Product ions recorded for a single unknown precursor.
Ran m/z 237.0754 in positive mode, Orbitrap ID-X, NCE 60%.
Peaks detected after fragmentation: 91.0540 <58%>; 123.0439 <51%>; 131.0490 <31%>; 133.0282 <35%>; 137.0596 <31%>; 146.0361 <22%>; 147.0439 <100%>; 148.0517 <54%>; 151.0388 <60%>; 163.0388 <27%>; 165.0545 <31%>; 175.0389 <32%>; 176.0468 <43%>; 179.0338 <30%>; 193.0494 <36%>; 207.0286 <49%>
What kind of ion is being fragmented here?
[M+H]+
What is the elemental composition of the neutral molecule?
C12H12O5
Which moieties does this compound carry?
methoxy; benzene ring
Report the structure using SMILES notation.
COc1cc2ccc(=O)oc2c(OC)c1OC
Q: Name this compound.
Dimethylfraxetin
Occurs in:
Zanthoxylum ailanthoides, Zanthoxylum nitidum, Zanthoxylum integrifoliolum, among others
